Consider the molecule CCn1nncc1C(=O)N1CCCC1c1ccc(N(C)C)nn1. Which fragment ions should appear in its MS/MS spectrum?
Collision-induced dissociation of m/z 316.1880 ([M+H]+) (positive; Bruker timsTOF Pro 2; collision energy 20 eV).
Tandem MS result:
strong (>30%): 176.119 [C10H14N3+] 219.125 [C11H15N4O+] 316.188 [C15H22N7O+]
medium (5-30%): 191.130 [C10H15N4+] 193.145 [C10H17N4+] 203.130 [C11H15N4+] 233.140 288.182
Collision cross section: 178.2
